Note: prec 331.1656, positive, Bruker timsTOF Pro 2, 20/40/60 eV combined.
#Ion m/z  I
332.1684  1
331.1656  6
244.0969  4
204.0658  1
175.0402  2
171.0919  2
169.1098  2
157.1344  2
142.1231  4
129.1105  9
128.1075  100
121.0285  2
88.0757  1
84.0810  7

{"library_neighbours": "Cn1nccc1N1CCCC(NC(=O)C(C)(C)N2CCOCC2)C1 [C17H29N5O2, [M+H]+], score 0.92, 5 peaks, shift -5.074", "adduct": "[M+H]+", "formula": "C18H22N2O4", "fragments": "244.0969 C14H14NO3+, 142.1231 C8H16NO+, 128.1075 C7H14NO+, 84.0810 C5H10N+", "rdbe": "9", "smiles": "CC(C)(CNC(=O)c1coc2ccccc2c1=O)N1CCOCC1"}
